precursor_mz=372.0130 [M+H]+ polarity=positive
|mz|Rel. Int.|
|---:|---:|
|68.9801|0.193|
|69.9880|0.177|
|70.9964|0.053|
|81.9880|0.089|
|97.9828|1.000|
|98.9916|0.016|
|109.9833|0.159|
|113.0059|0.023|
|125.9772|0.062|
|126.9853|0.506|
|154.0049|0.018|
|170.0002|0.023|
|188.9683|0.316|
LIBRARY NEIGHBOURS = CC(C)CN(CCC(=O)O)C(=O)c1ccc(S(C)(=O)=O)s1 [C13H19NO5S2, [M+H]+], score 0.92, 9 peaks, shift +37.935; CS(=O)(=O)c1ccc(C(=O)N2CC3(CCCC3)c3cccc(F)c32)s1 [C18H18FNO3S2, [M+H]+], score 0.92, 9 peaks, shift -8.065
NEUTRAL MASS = 371.0053
FORMULA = C15H14ClNO4S2
PRECURSOR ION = C15H15ClNO4S2+
GROUPS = amide; sulfone; benzene ring; thiophene; aryl chloride
NAME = 8-chloro-4-(5-methanesulfonylthiophene-2-carbonyl)-2-methyl-3,4-dihydro-2H-1,4-benzoxazine
SMILES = CC1CN(C(=O)c2ccc(S(C)(=O)=O)s2)c2cccc(Cl)c2O1
INSTRUMENT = Bruker timsTOF Pro 2
COLLISION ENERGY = 60 eV
CCS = 183.4
